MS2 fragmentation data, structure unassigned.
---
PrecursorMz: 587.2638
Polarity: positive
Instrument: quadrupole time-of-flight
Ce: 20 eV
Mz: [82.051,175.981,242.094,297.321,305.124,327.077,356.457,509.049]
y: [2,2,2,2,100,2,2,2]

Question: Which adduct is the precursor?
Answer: [2M+Na]+
Question: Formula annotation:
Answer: C17H18N2O2
Question: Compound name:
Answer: 1-(5,6-dimethyl-2,3-dihydro-1H-indol-1-yl)-2-(pyridin-3-yloxy)ethan-1-one
Question: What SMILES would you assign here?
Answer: Cc1cc2c(cc1C)N(C(=O)COc1cccnc1)CC2
